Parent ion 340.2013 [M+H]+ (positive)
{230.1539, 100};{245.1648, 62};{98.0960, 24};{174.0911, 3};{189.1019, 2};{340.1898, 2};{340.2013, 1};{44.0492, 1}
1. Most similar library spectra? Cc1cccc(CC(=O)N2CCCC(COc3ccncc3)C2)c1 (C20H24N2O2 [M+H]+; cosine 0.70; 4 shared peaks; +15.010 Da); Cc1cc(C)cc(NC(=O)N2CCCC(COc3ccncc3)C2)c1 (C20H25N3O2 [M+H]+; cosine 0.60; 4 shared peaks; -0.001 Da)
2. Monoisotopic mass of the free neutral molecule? 339.1947
3. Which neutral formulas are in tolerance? C20H25N3O2 (-1.9 ppm), C13H25N9S (-3.9 ppm), C13H30FN5S2 (+4.0 ppm); 14 CHNOPSFCl formulas within 5 ppm
4. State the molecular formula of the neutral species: C20H25N3O2
5. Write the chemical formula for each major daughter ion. 230.1539 C15H20NO+; 98.0960 C6H12N+
6. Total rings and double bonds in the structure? 10
7. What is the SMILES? Cc1ccc(CC(=O)N2CCCC(COc3ncc(C)cn3)C2)cc1
8. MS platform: Orbitrap ID-X
9. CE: 20% (normalized)
